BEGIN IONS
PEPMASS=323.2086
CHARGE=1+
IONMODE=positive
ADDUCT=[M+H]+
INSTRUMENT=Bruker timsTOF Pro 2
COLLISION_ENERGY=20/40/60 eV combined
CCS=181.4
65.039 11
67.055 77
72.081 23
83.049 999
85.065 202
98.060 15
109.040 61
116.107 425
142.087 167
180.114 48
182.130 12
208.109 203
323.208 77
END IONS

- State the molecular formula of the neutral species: C16H26N4O3
- Annotation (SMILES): CC(C)C(NC(=O)N(C)C1CCOCC1)c1nc(C2CC2)no1
